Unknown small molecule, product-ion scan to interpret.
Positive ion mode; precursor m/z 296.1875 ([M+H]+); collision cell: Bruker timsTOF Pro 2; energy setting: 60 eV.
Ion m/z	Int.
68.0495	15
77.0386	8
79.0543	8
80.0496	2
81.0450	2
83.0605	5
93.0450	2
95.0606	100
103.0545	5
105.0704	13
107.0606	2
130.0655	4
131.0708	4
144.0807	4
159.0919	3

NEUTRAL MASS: 295.1797
FORMULA: C17H21N5
RDBE: 10
SMILES: Cc1ccc(C)c(-n2ncc(NCc3cn(C)cn3)c2C)c1
